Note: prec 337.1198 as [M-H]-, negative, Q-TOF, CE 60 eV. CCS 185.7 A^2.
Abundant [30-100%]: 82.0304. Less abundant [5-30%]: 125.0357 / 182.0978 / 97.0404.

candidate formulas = C19H18N2O4 (+1.2 ppm), C14H19ClN6O2 (+3.8 ppm), C17H23FN2S2 (-4.7 ppm), C11H23ClN6O2S (-6.2 ppm), C11H19FN4O7 (+9.8 ppm); 70 CHNOPSFCl formulas within 10 ppm
formula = C19H18N2O4
smiles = Cc1ocnc1C(=O)NCC(Cc1ccc2ccccc2c1)C(=O)O
